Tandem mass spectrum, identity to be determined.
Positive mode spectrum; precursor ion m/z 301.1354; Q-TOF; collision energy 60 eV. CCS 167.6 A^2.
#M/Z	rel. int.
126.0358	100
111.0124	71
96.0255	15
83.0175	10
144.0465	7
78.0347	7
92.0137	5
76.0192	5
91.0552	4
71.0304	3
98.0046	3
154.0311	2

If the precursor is [M+H]+, then M = 301.1354 - 1.0073 = 300.1281 Da.
At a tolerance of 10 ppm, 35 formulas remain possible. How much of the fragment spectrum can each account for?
C10H17FN8S +0.1 ppm, 100%
C14H18F2N2O3 -1.4 ppm, 100%
C17H17FN2O2 +2.4 ppm, 100%
C11H19F3N2O4 -5.2 ppm, 100%
Both C17H17FN2O2 and C10H17FN8S account for the product ions equally. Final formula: C17H17FN2O2 (+2.4 ppm, RDBE 10).
Explained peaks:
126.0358 C6H5FNO+, loss of C11H13NO
111.0124 C5H2FNO+, loss of C12H16NO
96.0255 C5H3FN+, loss of C12H15NO2
83.0175 C4H2FN+, loss of C13H16NO2
In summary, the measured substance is COc1cnc(C(=O)N2CCC(c3ccccc3)C2)c(F)c1, of composition C17H17FN2O2.
